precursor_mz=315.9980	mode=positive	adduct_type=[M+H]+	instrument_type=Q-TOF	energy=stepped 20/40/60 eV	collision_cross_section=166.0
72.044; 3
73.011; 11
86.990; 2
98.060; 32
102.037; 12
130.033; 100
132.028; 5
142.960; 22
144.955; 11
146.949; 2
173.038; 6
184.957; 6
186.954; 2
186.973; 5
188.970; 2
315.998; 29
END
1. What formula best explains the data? C11H10ClN3O2S2
2. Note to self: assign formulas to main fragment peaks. 186.973 C6H4ClN2OS+, 184.957 C6H2ClN2OS+, 130.033 C5H8NOS+, 102.037 C4H8NS+, 98.060 C5H8NO+, 73.011 C3H5S+
3. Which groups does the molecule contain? lactam, thioether, thiophene, aryl chloride
4. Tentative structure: c1(Cl)ccc(-c2nnc(SC3CCN(C)C3=O)o2)s1
5. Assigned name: 3-{[5-(5-chlorothiophen-2-yl)-1,3,4-oxadiazol-2-yl]sulfanyl}-1-methylpyrrolidin-2-one
